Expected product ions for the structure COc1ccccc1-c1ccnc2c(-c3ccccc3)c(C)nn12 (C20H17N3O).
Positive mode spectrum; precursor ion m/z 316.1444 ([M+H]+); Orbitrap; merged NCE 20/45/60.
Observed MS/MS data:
105.0696 <4.8> / 130.0649 <6.3> / 157.0759 <3.7> / 183.0916 <4.7>
259.0869 <7.7> / 260.0945 <4.6> / 275.1180 <3.1> / 284.1192 <3.4> <C19H14N3+>
299.1175 <3.1> <C20H15N2O+> / 300.1137 <27.2> <C19H14N3O+> / 301.1211 <22.1> <C19H15N3O+> / 316.1442 <100.0> <C20H18N3O+>
